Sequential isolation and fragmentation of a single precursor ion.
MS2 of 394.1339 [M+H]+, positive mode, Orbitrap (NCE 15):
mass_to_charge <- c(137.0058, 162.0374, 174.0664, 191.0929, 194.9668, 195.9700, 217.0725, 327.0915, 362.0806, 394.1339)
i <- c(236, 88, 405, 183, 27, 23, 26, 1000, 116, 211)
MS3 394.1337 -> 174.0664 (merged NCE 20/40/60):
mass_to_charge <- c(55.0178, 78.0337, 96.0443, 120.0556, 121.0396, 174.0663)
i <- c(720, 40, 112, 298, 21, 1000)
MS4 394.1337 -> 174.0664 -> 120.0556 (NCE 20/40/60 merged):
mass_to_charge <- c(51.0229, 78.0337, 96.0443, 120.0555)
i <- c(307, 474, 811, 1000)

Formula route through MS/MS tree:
C20H20N5O2S+ -(C11H12N2OS)-> C9H8N3O+ -(C3H2O)-> C6H6N3+
Formula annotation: C20H19N5O2S. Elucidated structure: O=C(CC(c1ccsc1)n1cccc1)NCCc1nc(-c2ccccn2)no1.
